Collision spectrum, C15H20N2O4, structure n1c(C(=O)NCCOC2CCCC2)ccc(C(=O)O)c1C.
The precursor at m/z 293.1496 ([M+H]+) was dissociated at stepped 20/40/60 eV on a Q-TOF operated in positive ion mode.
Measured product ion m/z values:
207.077:100[C10H11N2O3+] 225.088:87[C10H13N2O4+] 136.040:85[C7H6NO2+] 182.046:51 163.051:41[C8H7N2O2+] 118.030:27[C7H4NO+] 90.034:15[C6H4N+] 164.035:14[C8H6NO3+] 93.034:11 108.045:9[C6H6NO+] 80.050:8[C5H6N+] 94.029:7[C5H4NO+] 293.150:4[C15H21N2O4+] 145.041:4[C8H5N2O+] 117.045:3[C7H5N2+] 92.051:2[C6H6N+]
CCS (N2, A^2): 173.8
